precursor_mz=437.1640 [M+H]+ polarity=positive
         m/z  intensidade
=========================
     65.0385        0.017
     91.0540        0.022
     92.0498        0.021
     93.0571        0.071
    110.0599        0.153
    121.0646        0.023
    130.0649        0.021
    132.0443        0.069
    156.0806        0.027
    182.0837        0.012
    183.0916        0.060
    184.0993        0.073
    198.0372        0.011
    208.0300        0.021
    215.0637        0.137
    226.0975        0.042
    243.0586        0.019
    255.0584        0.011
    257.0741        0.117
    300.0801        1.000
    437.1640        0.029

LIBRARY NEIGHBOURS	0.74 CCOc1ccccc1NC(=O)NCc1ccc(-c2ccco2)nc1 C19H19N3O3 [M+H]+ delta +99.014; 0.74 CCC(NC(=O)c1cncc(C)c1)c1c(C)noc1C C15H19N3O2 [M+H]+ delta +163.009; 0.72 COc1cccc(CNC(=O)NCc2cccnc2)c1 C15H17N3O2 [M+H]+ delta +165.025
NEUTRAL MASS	436.1569
CANDIDATE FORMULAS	C16H34Cl2N2O5S (+0.4 ppm), C23H24N4O3S (-0.4 ppm), C17H29ClN4O5S (+4.6 ppm); 104 CHNOPSFCl formulas within 5 ppm
FORMULA	C23H24N4O3S
FRAGMENTS	300.0801 C15H14N3O2S+, 257.0741 C14H13N2OS+, 93.0571 C6H7N+
GROUPS	amide; methoxy; thioether; benzene ring; pyridine; pyrimidine
SMILES	COc1ccccc1CNC(=O)CSc1nc(=O)n(Cc2ccccn2)c2c1CCC2
INSTRUMENT	Orbitrap ID-X
COLLISION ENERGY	NCE 15/20/60 merged
